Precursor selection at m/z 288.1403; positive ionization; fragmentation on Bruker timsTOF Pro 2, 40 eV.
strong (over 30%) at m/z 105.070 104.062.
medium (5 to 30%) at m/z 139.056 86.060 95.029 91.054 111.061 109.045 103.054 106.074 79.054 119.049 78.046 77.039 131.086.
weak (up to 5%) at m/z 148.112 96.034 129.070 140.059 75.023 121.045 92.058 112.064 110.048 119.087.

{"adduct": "[M+H]+", "neutral_mass": "287.1322", "formula": "C17H18FNO2", "fragments": "139.056 C8H8FO+; 105.070 C8H9+; 104.062 C8H8+", "name": "2-(4-fluorophenoxy)-N-(2-phenylethyl)propanamide", "smiles": "CC(Oc1ccc(F)cc1)C(=O)NCCc1ccccc1"}
